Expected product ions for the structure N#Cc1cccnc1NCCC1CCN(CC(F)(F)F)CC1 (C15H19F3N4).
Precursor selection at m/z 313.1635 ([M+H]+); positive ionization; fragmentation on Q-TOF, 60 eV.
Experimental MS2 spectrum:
**major [30-100%]** 92.032 103.030 105.046 110.022 112.038 126.053 132.056 138.053
**moderate [5-30%]** 76.019 76.057 78.035 82.066 83.011 120.056 166.085 194.116
